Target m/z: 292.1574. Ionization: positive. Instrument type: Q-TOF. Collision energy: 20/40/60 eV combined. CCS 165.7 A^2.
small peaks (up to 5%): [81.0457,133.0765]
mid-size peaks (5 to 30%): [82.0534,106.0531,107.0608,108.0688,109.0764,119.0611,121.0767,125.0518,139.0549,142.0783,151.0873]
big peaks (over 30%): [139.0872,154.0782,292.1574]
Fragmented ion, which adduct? [M+H]+
Neutral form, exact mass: 291.1495
Precursor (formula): C14H19FN5O+
Label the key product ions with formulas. 154.0782 C7H9FN3+; 151.0873 C8H11N2O+; 139.0872 C7H11N2O+; 109.0764 C6H9N2+; 107.0608 C6H7N2+
m/z 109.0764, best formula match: C6H9N2+
Precursor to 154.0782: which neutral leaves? C7H10N2O
Formula: C14H18FN5O
Sum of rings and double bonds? 8
Structural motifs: imidazole; pyrimidine; aryl fluoride
Identify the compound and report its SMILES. n1cc[nH]c1C1OCCC1CNc1ncnc(CC)c1F
